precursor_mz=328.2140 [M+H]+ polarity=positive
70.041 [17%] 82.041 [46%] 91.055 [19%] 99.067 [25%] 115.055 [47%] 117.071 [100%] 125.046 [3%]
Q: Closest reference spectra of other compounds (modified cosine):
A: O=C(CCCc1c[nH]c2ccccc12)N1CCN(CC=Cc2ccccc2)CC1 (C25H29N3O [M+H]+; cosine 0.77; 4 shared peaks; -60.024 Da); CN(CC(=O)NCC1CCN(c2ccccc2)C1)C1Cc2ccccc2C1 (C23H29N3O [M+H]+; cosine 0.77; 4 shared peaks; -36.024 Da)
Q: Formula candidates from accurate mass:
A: C18H25N5O (+2.5 ppm), C10H29N7O3S (+4.5 ppm), C17H29NO5 (+6.6 ppm); 17 CHNOPSFCl formulas within 10 ppm
Q: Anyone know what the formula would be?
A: C18H25N5O
Q: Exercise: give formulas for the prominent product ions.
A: 117.071 C9H9+; 115.055 C9H7+; 99.067 C3H7N4+; 91.055 C7H7+; 82.041 C3H4N3+; 70.041 C2H4N3+
Q: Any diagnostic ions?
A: 91.055 = benzyl/tropylium
Q: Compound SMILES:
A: CN(C(=O)NCc1ncnn1C(C)(C)C)C1CCc2ccccc21
Q: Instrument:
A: Bruker timsTOF Pro 2
Q: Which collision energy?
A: 60 eV
Q: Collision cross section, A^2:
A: 179.2
